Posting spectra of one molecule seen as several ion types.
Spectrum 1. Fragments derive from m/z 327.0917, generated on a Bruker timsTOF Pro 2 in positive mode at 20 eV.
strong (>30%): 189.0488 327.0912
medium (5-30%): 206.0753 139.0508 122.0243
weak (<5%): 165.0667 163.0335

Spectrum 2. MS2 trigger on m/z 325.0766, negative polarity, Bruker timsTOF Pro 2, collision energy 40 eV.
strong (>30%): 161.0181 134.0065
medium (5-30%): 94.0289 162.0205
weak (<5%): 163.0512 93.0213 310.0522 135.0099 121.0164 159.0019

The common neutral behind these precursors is 326.0844 from 327.0917 as [M+H]+; 326.0839 from 325.0766 as [M-H]-.
Formula: C16H14N4O2S
Fragments: from the [M-H]- precursor, 310.0522 C15H10N4O2S-, 163.0512 C8H7N2O2-, 161.0181 C8H5N2S-, 94.0289 C5H4NO-
Smiles: N(C(=O)c1ccncc1O)C(C)c1nc(-c2cccnc2)cs1
